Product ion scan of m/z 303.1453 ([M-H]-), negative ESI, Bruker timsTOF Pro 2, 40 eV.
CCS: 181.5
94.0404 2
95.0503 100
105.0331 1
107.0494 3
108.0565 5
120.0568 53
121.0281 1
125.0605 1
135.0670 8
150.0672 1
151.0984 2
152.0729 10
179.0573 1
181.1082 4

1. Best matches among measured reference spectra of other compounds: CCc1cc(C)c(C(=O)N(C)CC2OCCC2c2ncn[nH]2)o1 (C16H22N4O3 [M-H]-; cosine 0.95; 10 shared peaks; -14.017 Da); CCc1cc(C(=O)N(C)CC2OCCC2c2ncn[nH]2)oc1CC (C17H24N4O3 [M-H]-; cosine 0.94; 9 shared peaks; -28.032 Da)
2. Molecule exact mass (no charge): 304.1535
3. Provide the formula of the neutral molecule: C15H20N4O3
4. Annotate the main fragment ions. 181.1082 C8H13N4O-; 152.0729 C8H10NO2-; 135.0670 C6H7N4-; 120.0568 C6H6N3-; 108.0565 C5H6N3-; 95.0503 C6H7O-
5. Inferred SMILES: c1n[nH]c(C2CCOC2CN(C)C(=O)c2cc(C)c(C)o2)n1
